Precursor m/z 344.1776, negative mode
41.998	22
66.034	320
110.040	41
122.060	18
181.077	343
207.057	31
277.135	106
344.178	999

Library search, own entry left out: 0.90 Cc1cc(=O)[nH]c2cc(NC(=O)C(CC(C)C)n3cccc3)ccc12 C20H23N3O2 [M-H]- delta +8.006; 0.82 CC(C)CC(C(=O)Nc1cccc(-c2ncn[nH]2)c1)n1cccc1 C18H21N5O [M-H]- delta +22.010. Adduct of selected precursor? [M-H]-. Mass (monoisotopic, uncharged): 345.1853. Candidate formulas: C9H22F3N9O2 (+0.1 ppm), C16H28ClF4N (+0.7 ppm), C19H24FN3O2 (-1.1 ppm), C22H23N3O (+2.2 ppm), C13H30Cl2FN5 (-3.9 ppm); 19 CHNOPSFCl formulas within 5 ppm. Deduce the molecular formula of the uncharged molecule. C19H24FN3O2. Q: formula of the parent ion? C19H23FN3O2-. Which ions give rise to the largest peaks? 207.057 C13H7N2O-, 110.040 C6H5FN-, 66.034 C4H4N-. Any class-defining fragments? 41.998 = cyanate. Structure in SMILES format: CN(C)C(=O)c1cc(NC(=O)C(CC(C)C)n2cccc2)ccc1F. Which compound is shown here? 2-fluoro-N,N-dimethyl-5-{[4-methyl-2-(1H-pyrrol-1-yl)pentanoyl]amino}benzamide. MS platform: Orbitrap ID-X. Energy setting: NCE 20/45/60 merged.
